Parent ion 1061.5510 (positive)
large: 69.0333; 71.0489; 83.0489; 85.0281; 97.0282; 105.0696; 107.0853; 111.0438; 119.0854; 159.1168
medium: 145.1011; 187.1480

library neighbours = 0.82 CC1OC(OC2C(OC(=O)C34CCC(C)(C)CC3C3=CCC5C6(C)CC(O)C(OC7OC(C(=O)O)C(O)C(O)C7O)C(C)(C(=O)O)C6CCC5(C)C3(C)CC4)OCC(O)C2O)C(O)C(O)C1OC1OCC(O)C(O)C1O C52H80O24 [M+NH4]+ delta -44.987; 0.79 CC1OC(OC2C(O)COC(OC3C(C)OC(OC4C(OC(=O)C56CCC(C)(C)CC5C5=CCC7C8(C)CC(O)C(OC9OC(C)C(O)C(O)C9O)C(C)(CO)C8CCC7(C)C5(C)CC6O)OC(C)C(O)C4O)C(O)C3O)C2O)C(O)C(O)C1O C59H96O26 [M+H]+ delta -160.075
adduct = [M+H]+
formula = C52H84O22
precursor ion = C52H85O22+
fragments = 85.0281 C4H5O2+, 83.0489 C5H7O+, 71.0489 C4H7O+
class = Lipids and lipid-like molecules > Prenol lipids > Triterpenoids
smiles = CC1OC(OC2C(O)COC(OC3C(C)OC(OC4C(OC(=O)C56CCC(C)(C)CC5C5=CCC7C8(C)CC(O)C(O)C(C)(CO)C8C(O)CC7(C)C5(C)CC6)OCC(O)C4O)C(O)C3O)C2O)C(O)C(O)C1O
instrument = Orbitrap ID-X
collision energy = NCE 60%
